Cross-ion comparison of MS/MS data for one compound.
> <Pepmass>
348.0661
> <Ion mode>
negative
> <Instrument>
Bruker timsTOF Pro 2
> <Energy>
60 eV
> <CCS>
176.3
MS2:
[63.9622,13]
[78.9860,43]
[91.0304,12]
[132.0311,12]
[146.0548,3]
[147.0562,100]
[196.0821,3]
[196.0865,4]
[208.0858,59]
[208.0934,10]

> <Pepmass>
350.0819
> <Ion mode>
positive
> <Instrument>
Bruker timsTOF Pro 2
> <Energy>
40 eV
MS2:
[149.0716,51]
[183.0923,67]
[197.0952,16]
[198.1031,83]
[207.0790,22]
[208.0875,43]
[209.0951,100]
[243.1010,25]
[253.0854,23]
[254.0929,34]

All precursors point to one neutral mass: 349.0734 from 348.0661 as [M-H]-, 349.0746 from 350.0819 as [M+H]+.
{"formula": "C15H15N3O5S", "fragments": "from the [M+H]+ precursor, 254.0929 C14H12N3O2+; 208.0875 C13H10N3+; 198.1031 C12H12N3+; 183.0923 C12H11N2+; 149.0716 C8H9N2O+", "smiles": "Cc1ccc(NS(C)(=O)=O)c(NC(=O)c2cccc(C(=O)O)n2)c1", "name": "6-[(2-methanesulfonamido-5-methylphenyl)carbamoyl]pyridine-2-carboxylic acid"}
